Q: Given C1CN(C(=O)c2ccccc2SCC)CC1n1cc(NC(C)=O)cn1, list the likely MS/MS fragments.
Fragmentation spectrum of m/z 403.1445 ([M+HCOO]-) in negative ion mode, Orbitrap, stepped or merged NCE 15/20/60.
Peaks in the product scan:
strong (>30%): 44.9976
medium (5-30%): 124.0509 357.1391
weak (<5%): 108.0197 123.0430
